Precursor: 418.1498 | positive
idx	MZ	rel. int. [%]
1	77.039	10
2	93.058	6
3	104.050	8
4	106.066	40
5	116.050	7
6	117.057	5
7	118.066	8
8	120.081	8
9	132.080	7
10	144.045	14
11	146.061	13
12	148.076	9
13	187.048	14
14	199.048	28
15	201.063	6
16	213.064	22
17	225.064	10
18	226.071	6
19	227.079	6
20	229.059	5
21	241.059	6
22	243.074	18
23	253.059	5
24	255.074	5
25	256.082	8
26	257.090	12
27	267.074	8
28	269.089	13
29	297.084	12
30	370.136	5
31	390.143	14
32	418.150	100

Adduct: [M+H]+
Candidate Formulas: C14H23N7O6S (-1.3 ppm), C20H18F3N5O2 (+3.0 ppm), C10H24F5N7OS2 (+5.1 ppm); 156 CHNOPSFCl formulas within 10 ppm
Formula: C20H18F3N5O2
Fragments: 257.090 C12H12F3N2O+, 243.074 C11H10F3N2O+, 213.064 C10H8F3N2+, 199.048 C9H6F3N2+, 187.048 C8H6F3N2+
Groups: amide, aniline nitrogen, benzene ring, morpholine, trifluoromethyl
Smiles: O=C(Nc1cc(C(F)(F)F)ccc1N1CCOCC1)c1cn(-c2ccccc2)nn1
Instrument: Bruker timsTOF Pro 2
Collision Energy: 20/40/60 eV combined
Ccs: 200.4
